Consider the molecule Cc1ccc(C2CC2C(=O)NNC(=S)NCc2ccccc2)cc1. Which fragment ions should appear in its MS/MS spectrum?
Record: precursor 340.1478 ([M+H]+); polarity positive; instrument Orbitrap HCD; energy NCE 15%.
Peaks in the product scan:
91.0541 / 6 <C7H7+>, 99.0551 / 7 <C4H7N2O+>, 120.0805 / 15, 131.0853 / 5 <C10H11+>, 159.0802 / 59 <C11H11O+>,
182.0745 / 29 <C8H12N3S+>, 191.1177 / 100 <C11H15N2O+>, 340.1476 / 7 <C19H22N3OS+>
